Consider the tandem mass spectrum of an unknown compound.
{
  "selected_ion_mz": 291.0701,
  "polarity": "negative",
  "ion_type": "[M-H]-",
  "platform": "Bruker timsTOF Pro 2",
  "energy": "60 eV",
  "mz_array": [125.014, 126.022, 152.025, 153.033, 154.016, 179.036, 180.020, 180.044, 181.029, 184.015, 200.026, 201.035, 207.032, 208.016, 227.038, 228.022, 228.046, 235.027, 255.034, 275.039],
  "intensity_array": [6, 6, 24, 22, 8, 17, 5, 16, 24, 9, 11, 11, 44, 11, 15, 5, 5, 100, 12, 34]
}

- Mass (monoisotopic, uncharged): 292.0772
- Can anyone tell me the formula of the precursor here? C13H9F2N4O2-
- Formula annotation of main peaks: 275.039 C12H5F2N4O2-; 255.034 C12H4FN4O2-; 235.027 C12H3N4O2-; 208.016 C11H2N3O2-; 207.032 C11H3N4O-; 179.036 C10H3N4-
- m/z 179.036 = C10H3N4-
- Precursor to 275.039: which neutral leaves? CH4
- Best-fit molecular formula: C13H10F2N4O2
- How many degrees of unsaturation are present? 10
- Structure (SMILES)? Cn1c(=O)oc2cc(Nc3cc(C(F)F)ncn3)ccc21
